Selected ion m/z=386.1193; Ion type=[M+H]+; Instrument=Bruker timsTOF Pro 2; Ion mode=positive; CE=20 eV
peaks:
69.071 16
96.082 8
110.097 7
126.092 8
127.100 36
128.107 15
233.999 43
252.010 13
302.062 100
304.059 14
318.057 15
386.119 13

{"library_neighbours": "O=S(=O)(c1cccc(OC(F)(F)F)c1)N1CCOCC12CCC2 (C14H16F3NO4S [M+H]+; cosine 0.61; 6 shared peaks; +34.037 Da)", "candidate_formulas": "C18H24ClNO4S (+1.5 ppm), C22H13F2N5 (-4.9 ppm), C17H21F2N3OS2 (+6.8 ppm), C15H28ClNO4S2 (-7.3 ppm); 129 CHNOPSFCl formulas within 10 ppm", "formula": "C18H24ClNO4S", "groups": "sulfonamide; benzene ring; aryl chloride", "smiles": "O=S(=O)(c1cc(Cl)ccc1OCCC1CC1)N1CCOCC2(CC2)C1", "name": "8-[5-chloro-2-(2-cyclopropylethoxy)benzenesulfonyl]-5-oxa-8-azaspiro[2.6]nonane"}
